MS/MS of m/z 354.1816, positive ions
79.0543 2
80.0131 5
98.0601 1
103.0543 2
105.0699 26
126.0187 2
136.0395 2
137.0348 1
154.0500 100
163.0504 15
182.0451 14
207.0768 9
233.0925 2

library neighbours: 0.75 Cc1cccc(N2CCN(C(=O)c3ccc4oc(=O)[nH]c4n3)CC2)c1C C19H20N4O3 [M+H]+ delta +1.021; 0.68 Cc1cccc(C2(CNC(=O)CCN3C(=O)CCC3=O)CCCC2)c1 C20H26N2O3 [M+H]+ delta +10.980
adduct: [M+H]+
formula: C20H23N3O3
fragments: 207.0768 C10H11N2O3+, 163.0504 C8H7N2O2+, 105.0699 C8H9+, 80.0131 C4H2NO+
smiles: O=C(c1ccc2c(n1)OCCO2)N1CCN(CCc2ccccc2)CC1
instrument: Orbitrap ID-X
collision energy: NCE 60%
